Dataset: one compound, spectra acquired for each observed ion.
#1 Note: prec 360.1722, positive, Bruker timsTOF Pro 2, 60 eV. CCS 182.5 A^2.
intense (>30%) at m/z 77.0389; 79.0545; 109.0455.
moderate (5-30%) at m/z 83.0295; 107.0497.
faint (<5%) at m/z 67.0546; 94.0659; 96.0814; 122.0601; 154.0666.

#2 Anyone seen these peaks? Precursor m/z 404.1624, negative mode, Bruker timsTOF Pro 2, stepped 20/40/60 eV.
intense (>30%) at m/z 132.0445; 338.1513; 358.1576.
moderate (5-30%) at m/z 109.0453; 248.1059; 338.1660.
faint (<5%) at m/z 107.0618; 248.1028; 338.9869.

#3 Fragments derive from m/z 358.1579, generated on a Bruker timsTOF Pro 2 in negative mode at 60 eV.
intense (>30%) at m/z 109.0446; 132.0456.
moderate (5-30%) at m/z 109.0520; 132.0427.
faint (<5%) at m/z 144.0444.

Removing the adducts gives 359.1649 from 360.1722 as [M+H]+; 359.1642 from 404.1624 as [M+HCOO]-; 359.1652 from 358.1579 as [M-H]-.
{"formula": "C19H22FN3O3", "fragments": "from the [M-H]- precursor, 144.0444 C9H6NO-; 132.0456 C8H6NO-; 109.0520 C6H7NO-; 109.0446 C7H6F-", "smiles": "O=C(Cc1ccccc1F)NCC1CC(c2nc(C3CC3)no2)CC1O", "name": "N-{[(1R,2R,4S)-4-(3-cyclopropyl-1,2,4-oxadiazol-5-yl)-2-hydroxycyclopentyl]methyl}-2-(2-fluorophenyl)acetamide"}
